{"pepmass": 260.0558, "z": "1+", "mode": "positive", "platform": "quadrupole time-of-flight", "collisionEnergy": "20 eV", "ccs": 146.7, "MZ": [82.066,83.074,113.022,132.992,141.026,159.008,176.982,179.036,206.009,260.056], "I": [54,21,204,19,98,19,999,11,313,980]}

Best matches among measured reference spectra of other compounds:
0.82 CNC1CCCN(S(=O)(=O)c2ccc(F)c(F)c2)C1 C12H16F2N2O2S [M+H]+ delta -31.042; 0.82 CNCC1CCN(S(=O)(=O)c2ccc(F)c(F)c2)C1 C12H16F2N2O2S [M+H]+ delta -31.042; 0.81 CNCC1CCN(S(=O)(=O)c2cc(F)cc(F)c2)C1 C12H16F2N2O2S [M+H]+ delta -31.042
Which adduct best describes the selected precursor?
[M+H-NH3]+
Which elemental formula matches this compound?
C11H14F2N2O2S
Fragmentation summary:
206.009 C7H6F2NO2S+, 176.982 C6H3F2O2S+, 82.066 C5H8N+
Interpret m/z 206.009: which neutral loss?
C4H6
What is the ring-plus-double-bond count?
5
What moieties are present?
primary amine; sulfonamide; benzene ring; piperidine; aryl fluoride
SMILES:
NC1CCCN(S(=O)(=O)c2ccc(F)c(F)c2)C1
